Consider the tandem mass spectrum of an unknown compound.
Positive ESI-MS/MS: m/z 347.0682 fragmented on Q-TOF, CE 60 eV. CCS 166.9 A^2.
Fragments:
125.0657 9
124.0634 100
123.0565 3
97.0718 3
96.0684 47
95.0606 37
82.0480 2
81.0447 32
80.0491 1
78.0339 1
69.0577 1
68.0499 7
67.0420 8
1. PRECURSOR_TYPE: [M+H]+
2. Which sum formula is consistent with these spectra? C14H13F3N2O3S
3. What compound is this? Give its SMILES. O=S(=O)(Nc1cccn(C)c1=O)c1cc(C(F)(F)F)ccc1C
